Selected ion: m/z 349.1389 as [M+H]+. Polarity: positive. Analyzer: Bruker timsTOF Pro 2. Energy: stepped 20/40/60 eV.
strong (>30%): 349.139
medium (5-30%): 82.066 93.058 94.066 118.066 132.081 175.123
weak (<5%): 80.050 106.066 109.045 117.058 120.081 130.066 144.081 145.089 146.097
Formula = C18H21FN2O2S
Smiles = Cc1cccc(S(=O)(=O)N2CCC(Cc3cccnc3)CC2)c1F
Name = 3-{[1-(2-fluoro-3-methylbenzenesulfonyl)piperidin-4-yl]methyl}pyridine
